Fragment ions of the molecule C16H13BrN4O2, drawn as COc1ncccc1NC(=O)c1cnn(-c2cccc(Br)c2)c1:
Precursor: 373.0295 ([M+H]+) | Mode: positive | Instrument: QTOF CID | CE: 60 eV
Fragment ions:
115.042	29
142.053	100	C9H6N2+
154.950	25	C6H4Br+
170.048	39	C10H6N2O+
181.961	11
192.966	8
193.961	9
248.967	87	C10H6BrN2O+
CCS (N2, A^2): 188.7
